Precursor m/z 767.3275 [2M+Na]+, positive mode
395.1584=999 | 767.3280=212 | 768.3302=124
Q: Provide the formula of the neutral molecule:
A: C20H24N2O5
Q: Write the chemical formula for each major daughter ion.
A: 395.1584 C20H24N2NaO5+
Q: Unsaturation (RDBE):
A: 10
Q: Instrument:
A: Bruker timsTOF Pro 2
Q: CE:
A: 20 eV
Q: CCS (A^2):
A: 260.6
